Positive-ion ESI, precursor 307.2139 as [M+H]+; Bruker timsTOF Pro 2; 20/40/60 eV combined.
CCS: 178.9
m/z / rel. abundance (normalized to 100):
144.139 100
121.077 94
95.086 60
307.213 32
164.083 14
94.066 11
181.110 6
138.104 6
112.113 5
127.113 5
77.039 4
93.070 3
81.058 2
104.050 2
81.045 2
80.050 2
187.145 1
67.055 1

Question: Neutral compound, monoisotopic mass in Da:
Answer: 306.2056
Question: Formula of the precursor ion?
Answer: C16H27N4O2+
Question: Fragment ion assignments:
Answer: 144.139 C8H18NO+; 121.077 C7H9N2+; 95.086 C7H11+
Question: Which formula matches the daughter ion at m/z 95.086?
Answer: C7H11+
Question: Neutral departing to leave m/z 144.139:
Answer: C8H9N3O
Question: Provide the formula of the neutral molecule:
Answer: C16H26N4O2
Question: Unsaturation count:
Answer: 6
Question: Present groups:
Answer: methoxy, urea, pyrazole
Question: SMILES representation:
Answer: COCC1CCC(NC(=O)NC2CCc3cn[nH]c3C2)CC1
